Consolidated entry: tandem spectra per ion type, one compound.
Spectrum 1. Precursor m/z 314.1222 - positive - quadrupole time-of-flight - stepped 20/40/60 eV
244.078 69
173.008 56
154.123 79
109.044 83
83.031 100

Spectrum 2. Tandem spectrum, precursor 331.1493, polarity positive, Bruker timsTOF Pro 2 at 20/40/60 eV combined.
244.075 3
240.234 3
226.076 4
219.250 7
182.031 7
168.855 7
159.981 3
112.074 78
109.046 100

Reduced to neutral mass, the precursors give 313.1149 from 314.1222 as [M+H]+, 313.1155 from 331.1493 as [M+NH4]+.
Candidate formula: C15H20FNO3S. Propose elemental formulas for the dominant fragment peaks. from the [M+NH4]+ precursor, 112.074 C6H10NO+; 109.046 C7H6F+. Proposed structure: Cc1cc(S(=O)(=O)N(CC2CCOC2)C2CC2)ccc1F. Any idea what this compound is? N-cyclopropyl-4-fluoro-3-methyl-N-[(oxolan-3-yl)methyl]benzene-1-sulfonamide.
